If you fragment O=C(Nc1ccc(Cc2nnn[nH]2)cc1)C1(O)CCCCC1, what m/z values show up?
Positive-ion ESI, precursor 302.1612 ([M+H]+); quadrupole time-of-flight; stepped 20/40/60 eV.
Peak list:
mass/charge	I	Annotation
77.039	10	C6H5+
79.054	7	C6H7+
81.070	18	C6H9+
91.055	4	C7H7+
106.066	100	C7H8N+
109.066	10	C7H9O+
117.058	6	C8H7N+
132.045	28	C8H6NO+
174.076	6	C8H8N5+
186.128	8	C13H16N+
202.073	31	C9H8N5O+
214.123	40	C14H16NO+
232.134	7	C14H18NO2+
256.147	15
284.151	26	C15H18N5O+
302.160	7	C15H20N5O2+
